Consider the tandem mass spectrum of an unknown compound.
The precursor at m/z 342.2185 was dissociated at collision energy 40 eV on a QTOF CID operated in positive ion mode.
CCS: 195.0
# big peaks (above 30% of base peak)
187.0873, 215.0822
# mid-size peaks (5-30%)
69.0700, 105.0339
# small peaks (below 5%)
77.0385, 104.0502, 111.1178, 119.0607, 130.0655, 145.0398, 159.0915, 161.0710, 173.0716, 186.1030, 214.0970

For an [M+H]+ ion, the uncharged species has mass 342.2185 - 1.0073 = 341.2112 Da.
With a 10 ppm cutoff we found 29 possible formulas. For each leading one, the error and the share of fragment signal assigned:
C18H32NO3P -2.2 ppm, 95%
C20H27N3O2 +2.6 ppm, 100%
C19H32ClNO2 -2.7 ppm, 83%
C10H25F2N9O2 +3.8 ppm, 81%
C15H28ClN7 +5.1 ppm, 95%
Fragment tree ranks C20H27N3O2 first (+2.6 ppm, RDBE 9).
MS2 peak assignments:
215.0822 C12H11N2O2+, loss of C8H17N
187.0873 C11H11N2O+, loss of C9H17NO
186.1030 C11H12N3+, loss of C9H16O2
69.0700 C5H9+, loss of C15H19N3O2
The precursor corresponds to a C20H27N3O2 species with structure O=C(CCCc1nnc(-c2ccccc2)o1)NC1CCCCCCC1.
